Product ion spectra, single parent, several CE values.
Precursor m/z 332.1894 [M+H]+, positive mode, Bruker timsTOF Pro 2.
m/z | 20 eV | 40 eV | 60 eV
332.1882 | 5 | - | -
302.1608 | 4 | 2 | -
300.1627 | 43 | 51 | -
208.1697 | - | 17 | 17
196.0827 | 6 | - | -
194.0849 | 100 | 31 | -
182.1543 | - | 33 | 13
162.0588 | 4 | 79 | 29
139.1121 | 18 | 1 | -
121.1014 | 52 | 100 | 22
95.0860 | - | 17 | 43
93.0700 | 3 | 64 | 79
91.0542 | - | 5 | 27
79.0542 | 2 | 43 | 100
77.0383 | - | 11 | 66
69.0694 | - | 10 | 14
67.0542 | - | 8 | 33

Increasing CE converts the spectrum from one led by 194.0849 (C7H16NO3S+) to one led by 79.0542 (C6H7+).
Peak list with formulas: 300.1627 C15H26NO3S+, 208.1697 C13H22NO+, 194.0849 C7H16NO3S+, 182.1543 C11H20NO+, 162.0588 C6H12NO2S+, 139.1121 C9H15O+, 121.1014 C9H13+, 95.0860 C7H11+. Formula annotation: C16H29NO4S. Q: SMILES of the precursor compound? COCCN(C(=O)CCC1CCCCC1)C1CCS(=O)(=O)C1.
